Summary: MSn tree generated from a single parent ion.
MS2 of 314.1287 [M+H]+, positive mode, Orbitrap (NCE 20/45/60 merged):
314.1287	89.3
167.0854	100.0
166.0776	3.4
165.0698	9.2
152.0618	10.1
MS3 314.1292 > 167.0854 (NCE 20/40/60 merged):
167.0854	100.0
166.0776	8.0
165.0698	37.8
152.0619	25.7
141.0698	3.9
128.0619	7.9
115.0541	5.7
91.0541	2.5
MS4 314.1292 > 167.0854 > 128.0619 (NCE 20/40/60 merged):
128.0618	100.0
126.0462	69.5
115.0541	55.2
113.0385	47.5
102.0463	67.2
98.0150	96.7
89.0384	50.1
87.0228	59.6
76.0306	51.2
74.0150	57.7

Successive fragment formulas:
C20H16N3O+ -(C7H5N3O)-> C13H11+ -(C3H3)-> C10H8+
1. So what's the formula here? C20H15N3O
2. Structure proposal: O=C(Cn1nnc2ccccc21)c1ccc(-c2ccccc2)cc1
